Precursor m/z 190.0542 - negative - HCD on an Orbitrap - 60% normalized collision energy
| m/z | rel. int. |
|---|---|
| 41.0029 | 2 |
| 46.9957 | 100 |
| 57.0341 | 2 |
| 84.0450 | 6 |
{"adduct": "[M-H]-", "formula": "C7H13NO3S", "fragments": "84.0450 C4H6NO-; 46.9957 CH3S-", "groups": "carboxylic acid; amide; thioether", "smiles": "CSCCC(NC(C)=O)C(=O)O", "name": "N-Acetyl-L-methionine"}
